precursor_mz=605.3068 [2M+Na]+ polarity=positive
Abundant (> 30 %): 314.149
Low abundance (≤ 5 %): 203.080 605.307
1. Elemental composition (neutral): C15H21N3O3
2. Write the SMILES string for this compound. O=C(O)C1CCCN(C(=O)c2ccn(C3CCCC3)n2)C1
3. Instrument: Bruker timsTOF Pro 2
4. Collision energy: 20/40/60 eV combined
5. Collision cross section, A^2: 232.9
